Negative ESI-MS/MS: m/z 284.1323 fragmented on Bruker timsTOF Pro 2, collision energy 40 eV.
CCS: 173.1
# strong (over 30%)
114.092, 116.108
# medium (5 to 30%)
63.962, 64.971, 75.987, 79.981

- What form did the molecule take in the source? [M-H]-
- Assign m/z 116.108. C6H14NO-
- What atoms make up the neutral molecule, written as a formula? C14H23NO3S
- Groups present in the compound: alcohol; sulfonamide; benzene ring
- What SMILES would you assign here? CC(C)(C)C(O)CNS(=O)(=O)CCc1ccccc1
